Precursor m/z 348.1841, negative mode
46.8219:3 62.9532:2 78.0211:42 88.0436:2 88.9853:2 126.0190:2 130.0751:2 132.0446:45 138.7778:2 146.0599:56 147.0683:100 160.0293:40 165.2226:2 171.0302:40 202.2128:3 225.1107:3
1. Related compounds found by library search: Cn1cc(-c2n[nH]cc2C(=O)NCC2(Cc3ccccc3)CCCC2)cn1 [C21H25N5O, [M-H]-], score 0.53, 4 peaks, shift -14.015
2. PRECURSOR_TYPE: [M-H]-
3. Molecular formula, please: C20H23N5O
4. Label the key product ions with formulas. 147.0683 C7H7N4-
5. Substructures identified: amide, tertiary amine, benzene ring, pyridine, piperidine
6. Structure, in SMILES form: c1ccccc1CN1CCCCC1C(=O)Nc1ccc2nc(C)nn2c1
7. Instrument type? Bruker timsTOF Pro 2
8. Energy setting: 60 eV
9. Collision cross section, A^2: 204.3
